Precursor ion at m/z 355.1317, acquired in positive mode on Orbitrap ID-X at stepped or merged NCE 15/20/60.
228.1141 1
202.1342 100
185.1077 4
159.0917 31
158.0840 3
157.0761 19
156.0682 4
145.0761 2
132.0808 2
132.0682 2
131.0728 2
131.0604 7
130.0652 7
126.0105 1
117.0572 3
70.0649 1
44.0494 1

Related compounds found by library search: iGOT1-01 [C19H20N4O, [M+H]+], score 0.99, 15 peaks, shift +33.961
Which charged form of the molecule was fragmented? [M+H]+
Formula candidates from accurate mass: C18H19N4O2P (-0.4 ppm), C19H19ClN4O (-0.9 ppm), C16H22N2O5S (-1.5 ppm), C16H20ClFN4O2 (-4.1 ppm), C12H15F5N6O (+4.7 ppm); 44 CHNOPSFCl formulas within 5 ppm
Write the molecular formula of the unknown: C19H19ClN4O
Which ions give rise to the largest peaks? 202.1342 C12H16N3+; 159.0917 C10H11N2+; 157.0761 C10H9N2+
Suggested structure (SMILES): c1cc(Cl)ccc1NC(=O)N1CCN(c2cccc3[nH]ccc23)CC1
